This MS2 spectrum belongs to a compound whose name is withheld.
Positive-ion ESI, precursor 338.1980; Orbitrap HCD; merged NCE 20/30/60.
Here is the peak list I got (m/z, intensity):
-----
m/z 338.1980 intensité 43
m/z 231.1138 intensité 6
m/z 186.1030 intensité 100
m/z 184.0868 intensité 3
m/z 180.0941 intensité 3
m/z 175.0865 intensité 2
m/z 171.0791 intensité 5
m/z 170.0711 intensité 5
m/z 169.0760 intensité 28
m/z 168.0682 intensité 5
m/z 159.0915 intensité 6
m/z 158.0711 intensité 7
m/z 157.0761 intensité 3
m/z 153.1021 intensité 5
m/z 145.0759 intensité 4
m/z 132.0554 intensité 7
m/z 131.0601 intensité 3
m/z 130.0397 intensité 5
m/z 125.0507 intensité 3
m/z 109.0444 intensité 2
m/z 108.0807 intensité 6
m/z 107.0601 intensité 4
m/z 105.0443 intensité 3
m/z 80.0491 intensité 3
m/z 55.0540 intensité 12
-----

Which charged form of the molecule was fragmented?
[M+H]+
Neutral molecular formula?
C19H23N5O
Molecule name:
3-(3-{[(6-tert-butylpyridazin-3-yl)oxy]methyl}pyrrolidin-1-yl)pyridine-2-carbonitrile
Predicted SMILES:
CC(C)(C)c1ccc(OCC2CCN(c3cccnc3C#N)C2)nn1
